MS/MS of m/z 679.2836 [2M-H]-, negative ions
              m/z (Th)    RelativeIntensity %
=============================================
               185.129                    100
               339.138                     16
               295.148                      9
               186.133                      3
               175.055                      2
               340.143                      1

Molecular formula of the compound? C16H24N2O4S
What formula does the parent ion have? C32H47N4O8S2-
Which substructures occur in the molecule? carboxylic acid; tertiary amine; sulfonamide; benzene ring; piperazine
Q: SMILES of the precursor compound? c1ccccc1CS(=O)(=O)N1CCN(C(CCC)C(=O)O)CC1
Which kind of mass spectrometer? Bruker timsTOF Pro 2
Which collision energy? 60 eV
CCS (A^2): 252.8
